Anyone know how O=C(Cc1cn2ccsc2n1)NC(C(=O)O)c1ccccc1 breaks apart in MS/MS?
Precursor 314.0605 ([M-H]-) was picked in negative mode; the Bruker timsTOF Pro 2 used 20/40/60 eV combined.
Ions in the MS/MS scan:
strong (>30%): 270.070 [C14H12N3OS-]
medium (5-30%): 179.015 212.084
weak (<5%): 137.019 [C6H5N2S-] 121.030 97.995 105.052
Collision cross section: 184.4
